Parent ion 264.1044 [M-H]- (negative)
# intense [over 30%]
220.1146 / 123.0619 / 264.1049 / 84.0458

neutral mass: 265.1114
formula: C14H16FNO3
precursor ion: C14H15FNO3-
fragments: 220.1146 C13H15FNO-, 123.0619 C8H8F-, 84.0458 C4H6NO-
groups: carboxylic acid, amide, benzene ring, aryl fluoride
smiles: Cc1cc(F)ccc1CCNC(=O)C1(C(=O)O)CC1
name: 1-{[2-(4-fluoro-2-methylphenyl)ethyl]carbamoyl}cyclopropane-1-carboxylic acid
instrument: Bruker timsTOF Pro 2
collision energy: 20 eV
ccs: 166.2
